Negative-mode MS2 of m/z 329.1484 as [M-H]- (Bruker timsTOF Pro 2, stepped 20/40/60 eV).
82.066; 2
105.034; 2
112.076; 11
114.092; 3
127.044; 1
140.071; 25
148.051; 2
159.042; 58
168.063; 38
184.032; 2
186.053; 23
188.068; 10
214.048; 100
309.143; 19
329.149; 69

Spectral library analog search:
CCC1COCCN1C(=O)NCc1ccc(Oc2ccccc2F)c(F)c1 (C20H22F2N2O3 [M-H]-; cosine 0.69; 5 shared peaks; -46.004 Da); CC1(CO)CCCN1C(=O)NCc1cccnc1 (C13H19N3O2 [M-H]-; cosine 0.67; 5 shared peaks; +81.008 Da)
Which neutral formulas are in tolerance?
C16H21F3N2O2 (+0.5 ppm), C13H22F4N2O3 (-3.0 ppm), C15H26ClF3O2 (-5.0 ppm), C16H24F2N2OS (-6.3 ppm), C18H28ClFS (-8.3 ppm); 45 CHNOPSFCl formulas within 10 ppm
Candidate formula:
C16H21F3N2O2
Major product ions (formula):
214.048 C10H7F3NO-, 168.063 C9H8F2N-, 159.042 C8H6F3-
Annotation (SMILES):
Cc1cc(C(F)(F)F)ccc1CNC(=O)NC1CCC(CO)C1
